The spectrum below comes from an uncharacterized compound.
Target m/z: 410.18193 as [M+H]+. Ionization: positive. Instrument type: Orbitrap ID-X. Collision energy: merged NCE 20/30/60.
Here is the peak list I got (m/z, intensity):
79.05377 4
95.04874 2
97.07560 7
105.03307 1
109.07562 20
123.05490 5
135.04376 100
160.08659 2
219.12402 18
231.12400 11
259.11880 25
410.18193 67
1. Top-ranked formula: C21H23N5O4
2. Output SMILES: Cc1cc(C)n(-c2nc(C)c(C)c(=O)n2CC(=O)NCc2ccc3c(c2)OCO3)n1
